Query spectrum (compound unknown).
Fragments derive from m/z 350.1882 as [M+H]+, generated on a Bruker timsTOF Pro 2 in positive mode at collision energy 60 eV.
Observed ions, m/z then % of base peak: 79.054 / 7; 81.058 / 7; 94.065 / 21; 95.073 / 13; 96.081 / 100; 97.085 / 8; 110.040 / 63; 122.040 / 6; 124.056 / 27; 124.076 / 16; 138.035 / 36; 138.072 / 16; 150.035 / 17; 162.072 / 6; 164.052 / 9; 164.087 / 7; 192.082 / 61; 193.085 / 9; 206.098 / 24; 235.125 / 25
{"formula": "C18H24FN3O3", "groups": "amide, tertiary amine, benzene ring, piperidine, morpholine, aryl fluoride", "smiles": "O=C(Nc1ccc(F)cc1)C1CCN(CC(=O)N2CCOCC2)CC1", "name": "N-(4-fluorophenyl)-1-[2-(morpholin-4-yl)-2-oxoethyl]piperidine-4-carboxamide"}
